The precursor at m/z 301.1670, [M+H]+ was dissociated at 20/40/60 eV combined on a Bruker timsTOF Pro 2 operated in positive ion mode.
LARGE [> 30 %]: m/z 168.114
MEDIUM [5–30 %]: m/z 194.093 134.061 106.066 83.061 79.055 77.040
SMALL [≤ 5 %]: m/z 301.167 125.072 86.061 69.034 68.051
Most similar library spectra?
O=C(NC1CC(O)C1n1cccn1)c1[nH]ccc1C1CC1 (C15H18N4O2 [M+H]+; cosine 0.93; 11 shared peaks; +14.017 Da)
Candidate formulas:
C13H21FN4O3 (-0.2 ppm), C8H22ClFN8O (+2.7 ppm), C16H20N4O2 (+3.7 ppm), C11H18F2N8 (-8.4 ppm); 25 CHNOPSFCl formulas within 10 ppm
Which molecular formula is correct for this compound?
C16H20N4O2
Unsaturation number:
9
Resolved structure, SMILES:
c1(C2CC2)cc[nH]c1C(=O)NC1CC(O)C1n1cc(C)cn1
